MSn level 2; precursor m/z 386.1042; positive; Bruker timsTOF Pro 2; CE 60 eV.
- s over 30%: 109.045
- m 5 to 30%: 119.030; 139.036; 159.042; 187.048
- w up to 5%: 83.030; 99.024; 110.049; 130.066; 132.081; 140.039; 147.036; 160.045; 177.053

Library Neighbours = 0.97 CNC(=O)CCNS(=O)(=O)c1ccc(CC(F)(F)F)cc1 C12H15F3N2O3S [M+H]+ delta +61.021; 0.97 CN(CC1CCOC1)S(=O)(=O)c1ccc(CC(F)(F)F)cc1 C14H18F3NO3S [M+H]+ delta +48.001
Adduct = [M+H]+
Formula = C18H18F3NO3S
Smiles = O=S(=O)(c1ccc(CC(F)(F)F)cc1)N1CCOCC1c1ccccc1
